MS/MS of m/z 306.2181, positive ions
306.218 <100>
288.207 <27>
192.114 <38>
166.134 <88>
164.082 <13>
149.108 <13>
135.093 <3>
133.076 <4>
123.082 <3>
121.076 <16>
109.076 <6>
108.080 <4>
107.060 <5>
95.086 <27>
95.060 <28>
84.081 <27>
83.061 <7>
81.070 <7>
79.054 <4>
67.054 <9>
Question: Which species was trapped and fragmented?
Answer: [M+H]+
Question: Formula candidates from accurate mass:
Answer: C17H27N3O2 (+1.6 ppm), C16H32ClNO2 (-4.4 ppm), C12H28ClN7 (+4.4 ppm), C10H24FN9O (+6.7 ppm), C14H31N3O2S (-9.4 ppm); 9 CHNOPSFCl formulas within 10 ppm
Question: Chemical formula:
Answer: C17H27N3O2
Question: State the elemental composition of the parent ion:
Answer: C17H28N3O2+
Question: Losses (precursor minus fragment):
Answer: H2O (water) to 288.207
Question: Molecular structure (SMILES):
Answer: Cn1nccc1C1CCN(C(=O)C(O)C2CCCCC2)CC1
Question: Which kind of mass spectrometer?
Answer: Bruker timsTOF Pro 2
Question: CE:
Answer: 20/40/60 eV combined
Question: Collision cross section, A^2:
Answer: 181.3
